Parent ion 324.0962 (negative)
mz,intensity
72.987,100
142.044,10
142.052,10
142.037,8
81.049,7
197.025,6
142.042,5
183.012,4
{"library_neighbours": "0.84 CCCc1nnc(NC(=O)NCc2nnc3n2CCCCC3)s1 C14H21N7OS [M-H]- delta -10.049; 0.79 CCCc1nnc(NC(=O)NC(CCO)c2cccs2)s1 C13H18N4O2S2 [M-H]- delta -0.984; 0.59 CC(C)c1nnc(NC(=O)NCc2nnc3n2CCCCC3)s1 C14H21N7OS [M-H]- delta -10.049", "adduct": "[M-H]-", "formula": "C13H19N5OS2", "precursor_ion": "C13H18N5OS2-", "rdbe": "7", "smiles": "CCCc1nnc(NC(=O)NCC(C)c2ncc(C)s2)s1", "instrument": "Bruker timsTOF Pro 2", "collision_energy": "60 eV", "ccs": "186.4"}
